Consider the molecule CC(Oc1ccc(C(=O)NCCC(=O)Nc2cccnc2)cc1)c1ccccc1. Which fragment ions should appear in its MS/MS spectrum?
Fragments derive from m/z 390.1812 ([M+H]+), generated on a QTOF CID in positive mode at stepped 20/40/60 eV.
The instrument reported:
s, over 30% at m/z 121.029 [C7H5O2+].
m, 5 to 30% at m/z 390.181 [C23H24N3O3+]	296.128 [C18H18NO3+]	225.092 [C15H13O2+]	93.034 [C6H5O+].
w, up to 5% at m/z 192.066 [C10H10NO3+]	105.070 [C8H9+]	95.060 [C5H7N2+].
CCS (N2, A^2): 206.0
